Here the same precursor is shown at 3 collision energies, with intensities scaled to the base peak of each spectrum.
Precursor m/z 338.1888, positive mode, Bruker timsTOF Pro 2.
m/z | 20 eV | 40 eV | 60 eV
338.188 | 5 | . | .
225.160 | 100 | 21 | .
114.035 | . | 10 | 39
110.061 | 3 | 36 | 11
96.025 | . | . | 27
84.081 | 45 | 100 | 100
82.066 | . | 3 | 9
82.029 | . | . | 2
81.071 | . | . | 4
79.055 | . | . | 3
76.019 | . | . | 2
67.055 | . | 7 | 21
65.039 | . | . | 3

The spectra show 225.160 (C12H21N2O2+) as the strongest signal at low energy, with 84.081 (C5H10N+) taking its place at high energy.
ADDUCT: [M+H]+
FORMULA: C17H24FN3O3
SMILES: CC1(C)COCC1NC(=O)N1CCC(Oc2ncccc2F)CC1
